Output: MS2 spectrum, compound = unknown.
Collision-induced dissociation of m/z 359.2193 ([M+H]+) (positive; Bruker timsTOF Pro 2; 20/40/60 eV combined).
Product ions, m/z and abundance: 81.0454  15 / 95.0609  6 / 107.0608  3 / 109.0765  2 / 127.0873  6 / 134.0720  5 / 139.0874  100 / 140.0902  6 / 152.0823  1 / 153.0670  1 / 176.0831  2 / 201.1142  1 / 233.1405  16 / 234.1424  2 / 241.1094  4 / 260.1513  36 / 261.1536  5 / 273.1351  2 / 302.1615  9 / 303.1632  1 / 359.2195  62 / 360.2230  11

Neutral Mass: 358.2117
Precursor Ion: C18H27N6O2+
Fragments: 302.1615 C15H20N5O2+, 260.1513 C13H18N5O+, 233.1405 C12H17N4O+, 139.0874 C7H11N2O+, 134.0720 C7H8N3+, 127.0873 C6H11N2O+, 95.0609 C5H7N2+, 81.0454 C4H5N2+
Formula: C18H26N6O2
Rdbe: 9
Groups: lactam; methoxy; secondary amine; pyrazole
Smiles: COCCn1cc(CNC2CC(=O)N(C3CC3)C2c2ccnn2C)cn1
